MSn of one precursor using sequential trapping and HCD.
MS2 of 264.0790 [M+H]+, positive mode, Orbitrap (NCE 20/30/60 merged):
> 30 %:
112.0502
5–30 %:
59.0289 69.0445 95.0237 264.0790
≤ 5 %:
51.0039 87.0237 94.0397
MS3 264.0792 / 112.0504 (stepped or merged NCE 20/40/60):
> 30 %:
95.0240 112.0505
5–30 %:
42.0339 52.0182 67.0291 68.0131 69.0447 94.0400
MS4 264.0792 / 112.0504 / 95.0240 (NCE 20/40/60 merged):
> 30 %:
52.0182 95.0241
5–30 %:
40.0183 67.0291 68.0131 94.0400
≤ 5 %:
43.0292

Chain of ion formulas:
C9H12F2N3O4+, minus C5H6F2O3 gives C4H6N3O+, minus H3N gives C4H3N2O+
Anyone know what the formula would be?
C9H11F2N3O4
Canonical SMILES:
Nc1ccn(C2OC(CO)C(O)C2(F)F)c(=O)n1
Any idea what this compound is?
gemcitabine
